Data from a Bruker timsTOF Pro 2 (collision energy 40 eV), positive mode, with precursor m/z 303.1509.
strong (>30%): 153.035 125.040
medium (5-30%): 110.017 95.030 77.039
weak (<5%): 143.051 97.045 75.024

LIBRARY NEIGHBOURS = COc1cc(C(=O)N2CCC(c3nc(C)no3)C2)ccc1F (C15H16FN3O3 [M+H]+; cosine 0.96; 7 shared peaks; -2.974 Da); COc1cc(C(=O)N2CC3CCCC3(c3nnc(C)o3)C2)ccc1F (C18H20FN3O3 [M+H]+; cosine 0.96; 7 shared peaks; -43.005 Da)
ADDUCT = [M+H]+
FORMULA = C17H19FN2O2
PRECURSOR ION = C17H20FN2O2+
SMILES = COc1cc(C(=O)N(C)c2ccccc2N(C)C)ccc1F
